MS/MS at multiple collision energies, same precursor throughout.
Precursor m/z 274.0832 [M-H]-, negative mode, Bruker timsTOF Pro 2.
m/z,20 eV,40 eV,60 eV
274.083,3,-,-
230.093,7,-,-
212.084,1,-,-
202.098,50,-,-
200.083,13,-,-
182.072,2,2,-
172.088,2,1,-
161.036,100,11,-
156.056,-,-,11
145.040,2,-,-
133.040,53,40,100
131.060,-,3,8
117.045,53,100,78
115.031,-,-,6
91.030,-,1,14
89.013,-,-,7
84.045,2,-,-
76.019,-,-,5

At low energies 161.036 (C8H5N2O2-) dominates the spectrum; 133.040 (C7H5N2O-) does so at high energies.
{"fragments": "202.098 C11H12N3O-; 200.083 C11H10N3O-; 161.036 C8H5N2O2-; 156.056 C9H6N3-; 133.040 C7H5N2O-; 117.045 C7H5N2-", "formula": "C13H13N3O4", "smiles": "C1OCCN(C(=O)c2ccc(C#N)c(C)n2)C1C(=O)O"}
